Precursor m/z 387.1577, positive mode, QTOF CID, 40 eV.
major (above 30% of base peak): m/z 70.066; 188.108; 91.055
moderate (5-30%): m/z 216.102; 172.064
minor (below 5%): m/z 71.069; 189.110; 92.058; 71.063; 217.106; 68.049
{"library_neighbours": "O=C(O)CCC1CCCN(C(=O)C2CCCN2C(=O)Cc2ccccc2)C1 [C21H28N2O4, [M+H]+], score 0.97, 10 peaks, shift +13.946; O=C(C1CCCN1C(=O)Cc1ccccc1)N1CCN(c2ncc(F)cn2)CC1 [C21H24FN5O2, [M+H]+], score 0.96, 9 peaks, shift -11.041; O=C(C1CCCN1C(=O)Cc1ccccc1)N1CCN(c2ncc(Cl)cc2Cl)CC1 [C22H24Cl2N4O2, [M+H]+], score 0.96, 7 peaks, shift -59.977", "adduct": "[M+H]+", "formula": "C20H23ClN4O2", "precursor_ion": "C20H24ClN4O2+", "rdbe": "11", "smiles": "O=C(C1CCCN1C(=O)Cc1ccccc1)N1CCC(n2cc(Cl)cn2)C1", "name": "1-{2-[3-(4-chloro-1H-pyrazol-1-yl)pyrrolidine-1-carbonyl]pyrrolidin-1-yl}-2-phenylethan-1-one"}
